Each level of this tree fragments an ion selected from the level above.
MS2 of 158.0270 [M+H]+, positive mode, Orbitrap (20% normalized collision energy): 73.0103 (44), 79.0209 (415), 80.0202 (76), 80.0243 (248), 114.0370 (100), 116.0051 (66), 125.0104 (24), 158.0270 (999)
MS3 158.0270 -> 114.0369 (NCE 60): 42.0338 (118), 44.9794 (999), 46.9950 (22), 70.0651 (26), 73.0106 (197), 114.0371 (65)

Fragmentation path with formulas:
C6H8NO2S+ -(CO2)-> C5H8NS+
Which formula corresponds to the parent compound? C6H7NO2S
Best-matching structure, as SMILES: Cc1nc(C)c(C(=O)O)s1
